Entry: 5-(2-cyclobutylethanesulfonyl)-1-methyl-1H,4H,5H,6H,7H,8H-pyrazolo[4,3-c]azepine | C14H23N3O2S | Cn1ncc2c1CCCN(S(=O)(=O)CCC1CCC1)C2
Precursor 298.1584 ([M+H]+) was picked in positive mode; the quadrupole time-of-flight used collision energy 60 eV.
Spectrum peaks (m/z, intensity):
5–30 %	96.082 80.050 108.068 121.065
> 30 %	150.104 123.092 109.077 121.077 136.088 122.073 95.061 133.077 119.061 107.061 94.065 81.045
